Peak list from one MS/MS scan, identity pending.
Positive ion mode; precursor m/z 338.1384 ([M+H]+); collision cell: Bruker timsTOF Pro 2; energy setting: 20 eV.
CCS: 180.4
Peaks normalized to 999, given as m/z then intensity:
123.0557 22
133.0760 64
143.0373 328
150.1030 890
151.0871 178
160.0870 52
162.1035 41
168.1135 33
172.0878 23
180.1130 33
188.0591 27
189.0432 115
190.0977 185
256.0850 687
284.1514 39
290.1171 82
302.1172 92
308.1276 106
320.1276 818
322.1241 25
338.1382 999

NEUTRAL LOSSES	H2O (water) to 320.1276, CH2O (formaldehyde) to 308.1276, H4O2 (two waters) to 302.1172
FORMULA	C15H20ClN5O2
SMILES	Cc1nn(CC(=O)NC2CCOC2c2ccnn2C)c(C)c1Cl
